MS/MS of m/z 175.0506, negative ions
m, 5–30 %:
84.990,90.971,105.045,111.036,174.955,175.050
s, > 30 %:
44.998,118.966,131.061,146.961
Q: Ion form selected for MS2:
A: [M-H]-
Q: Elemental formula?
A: C9H8N2O2
Q: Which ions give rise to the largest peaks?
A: 131.061 C8H7N2-; 44.998 CHO2-
Q: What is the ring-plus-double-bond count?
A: 7
Q: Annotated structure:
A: Cc1ncn2ccc(C(=O)O)cc12
Q: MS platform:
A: Orbitrap ID-X
Q: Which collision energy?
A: merged NCE 20/30/60
